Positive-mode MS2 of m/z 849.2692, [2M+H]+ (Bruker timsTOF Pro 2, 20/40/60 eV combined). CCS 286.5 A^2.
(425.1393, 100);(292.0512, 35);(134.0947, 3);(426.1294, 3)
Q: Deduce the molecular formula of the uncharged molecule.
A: C20H20N6O3S
Q: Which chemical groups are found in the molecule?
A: amide; tertiary amine; sulfonamide; benzene ring; piperazine
Q: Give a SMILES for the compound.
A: CN1CCN(C(=O)c2nc3n(n2)-c2ccccc2S(=O)(=O)N3)C(c2ccccc2)C1
